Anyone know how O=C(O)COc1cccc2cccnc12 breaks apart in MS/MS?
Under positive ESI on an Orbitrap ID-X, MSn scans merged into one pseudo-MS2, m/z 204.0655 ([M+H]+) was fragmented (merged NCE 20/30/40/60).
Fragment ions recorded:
89.039 (int. 16)
90.046 (int. 21)
117.057 (int. 62) C8H7N+
128.049 (int. 31) C9H6N+
145.052 (int. 71) C9H7NO+
146.060 (int. 12) C9H8NO+
158.060 (int. 99) C10H8NO+
204.066 (int. 100) C11H10NO3+
